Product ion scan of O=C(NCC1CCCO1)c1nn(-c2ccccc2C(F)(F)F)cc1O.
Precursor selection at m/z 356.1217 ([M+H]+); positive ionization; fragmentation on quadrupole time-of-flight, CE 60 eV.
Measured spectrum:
255.0389,1.00(C11H6F3N2O2+) 152.0317,0.84 127.0365,0.37 145.0271,0.33(C7H4F3+) 172.0375,0.24 134.0411,0.11 179.0423,0.07 180.0267,0.07 126.0288,0.05(C4H4N3O2+) 107.0304,0.03
CCS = 179.1
